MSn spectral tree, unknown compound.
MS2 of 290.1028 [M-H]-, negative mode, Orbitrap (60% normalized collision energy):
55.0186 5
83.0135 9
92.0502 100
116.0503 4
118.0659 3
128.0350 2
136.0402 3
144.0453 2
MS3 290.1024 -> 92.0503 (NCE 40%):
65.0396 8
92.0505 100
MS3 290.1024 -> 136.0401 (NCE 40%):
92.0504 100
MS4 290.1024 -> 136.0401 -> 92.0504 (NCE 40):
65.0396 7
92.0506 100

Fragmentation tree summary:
C15H16NO5- -(C9H10O5)-> C6H6N-
C15H16NO5- -(C8H10O3)-> C7H6NO2- -(CO2)-> C6H6N-
Q: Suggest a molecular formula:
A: C15H17NO5
Q: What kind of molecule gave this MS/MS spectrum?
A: Benzenoids > Benzene and substituted derivatives > Benzoic acids and derivatives
Q: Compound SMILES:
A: CC=CC(O)C1OC(=O)CC1Nc1ccc(C(=O)O)cc1
